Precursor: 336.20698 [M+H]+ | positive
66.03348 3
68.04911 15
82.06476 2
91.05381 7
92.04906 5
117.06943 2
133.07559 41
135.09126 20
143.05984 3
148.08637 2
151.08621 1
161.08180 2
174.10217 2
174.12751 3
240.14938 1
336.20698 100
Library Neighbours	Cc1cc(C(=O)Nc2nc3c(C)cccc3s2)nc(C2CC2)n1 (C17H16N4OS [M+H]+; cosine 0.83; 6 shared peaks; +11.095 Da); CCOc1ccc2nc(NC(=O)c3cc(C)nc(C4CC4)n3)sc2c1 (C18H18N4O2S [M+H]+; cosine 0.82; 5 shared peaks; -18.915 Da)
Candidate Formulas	C21H25N3O (-0.2 ppm), C13H29N5O3S (+1.8 ppm), C8H24F3N9O2 (-2.4 ppm); 9 CHNOPSFCl formulas within 5 ppm
Formula	C21H25N3O
Fragments	135.09126 C8H11N2+; 133.07559 C8H9N2+; 68.04911 C4H6N+
Rdbe	11
Smiles	Cc1cc(C(=O)N2CCC(Cc3ccccc3)CC2)nc(C2CC2)n1
Instrument	Orbitrap ID-X
Collision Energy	stepped or merged NCE 20/45/60
